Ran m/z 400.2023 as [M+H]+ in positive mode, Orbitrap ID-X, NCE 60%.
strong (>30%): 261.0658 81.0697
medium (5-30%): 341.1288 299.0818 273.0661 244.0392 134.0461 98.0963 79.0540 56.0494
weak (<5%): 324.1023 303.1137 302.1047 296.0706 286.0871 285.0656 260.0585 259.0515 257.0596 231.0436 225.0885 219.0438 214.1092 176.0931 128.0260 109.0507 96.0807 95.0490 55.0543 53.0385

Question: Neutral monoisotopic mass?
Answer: 399.1938
Question: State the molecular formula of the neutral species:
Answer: C20H26ClN7
Question: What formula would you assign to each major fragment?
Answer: 261.0658 C11H10ClN6+, 244.0392 C11H7ClN5+, 81.0697 C6H9+
Question: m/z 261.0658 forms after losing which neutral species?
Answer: C9H17N
Question: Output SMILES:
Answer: N(c1nc(Nc2cccc(Cl)c2)c2ncn(C(C)C)c2n1)C1CCCCC1N
